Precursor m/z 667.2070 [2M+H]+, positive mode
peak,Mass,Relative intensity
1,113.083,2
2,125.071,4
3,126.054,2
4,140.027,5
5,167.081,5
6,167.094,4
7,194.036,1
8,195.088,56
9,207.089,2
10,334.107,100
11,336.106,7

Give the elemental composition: C15H16ClN5O2. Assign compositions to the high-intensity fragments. 334.107 C15H17ClN5O2+, 195.088 C8H11N4O2+, 140.027 C7H7ClN+. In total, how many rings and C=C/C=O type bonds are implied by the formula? 10. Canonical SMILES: Cc1c(NC(=O)C2CC(=O)N(c3ccc(Cl)cc3)C2)nnn1C. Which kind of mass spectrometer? Bruker timsTOF Pro 2. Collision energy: stepped 20/40/60 eV. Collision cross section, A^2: 235.3.
